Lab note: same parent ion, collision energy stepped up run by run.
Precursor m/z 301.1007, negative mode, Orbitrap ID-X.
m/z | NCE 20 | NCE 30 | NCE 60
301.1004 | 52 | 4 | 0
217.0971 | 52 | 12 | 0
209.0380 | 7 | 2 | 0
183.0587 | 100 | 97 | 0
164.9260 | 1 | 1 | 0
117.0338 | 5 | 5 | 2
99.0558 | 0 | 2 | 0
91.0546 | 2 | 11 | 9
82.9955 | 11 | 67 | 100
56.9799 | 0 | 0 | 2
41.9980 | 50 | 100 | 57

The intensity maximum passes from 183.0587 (C8H11N2OS-) at low energy to 82.9955 (C4H3S-) at high energy.
What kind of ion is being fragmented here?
[M-H]-
Give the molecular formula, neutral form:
C16H18N2O2S
Structure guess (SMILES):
O=C(Cc1ccccc1)NCCCNC(=O)c1cccs1
